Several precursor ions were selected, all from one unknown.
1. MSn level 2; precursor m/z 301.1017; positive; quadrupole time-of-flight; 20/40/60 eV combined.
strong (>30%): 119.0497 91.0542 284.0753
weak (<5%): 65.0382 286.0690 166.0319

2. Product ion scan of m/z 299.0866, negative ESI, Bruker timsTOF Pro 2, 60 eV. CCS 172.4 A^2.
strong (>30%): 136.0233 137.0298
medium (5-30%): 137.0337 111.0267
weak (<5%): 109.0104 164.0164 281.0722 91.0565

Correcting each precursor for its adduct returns 300.0944 from 301.1017 as [M+H]+; 300.0939 from 299.0866 as [M-H]-.
{"formula": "C16H16N2O2S", "fragments": "from the [M-H]- precursor, 137.0298 C7H7NS-; 136.0233 C7H6NS-", "smiles": "Cc1ccccc1C(=O)Nc1sc2c(c1C(N)=O)CCC2"}
